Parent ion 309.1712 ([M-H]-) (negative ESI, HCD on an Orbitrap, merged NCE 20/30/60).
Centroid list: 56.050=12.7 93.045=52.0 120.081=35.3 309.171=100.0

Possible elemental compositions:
C10H26N6O3S (-0.8 ppm), C17H26O5 (+1.5 ppm), C18H22N4O (-2.9 ppm); 12 CHNOPSFCl formulas within 5 ppm
What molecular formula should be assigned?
C18H22N4O
Identify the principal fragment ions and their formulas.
56.050 C3H6N-
Structure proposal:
Cc1ccc(NC(=O)N(C)C2CN(c3ccccn3)C2)cc1C
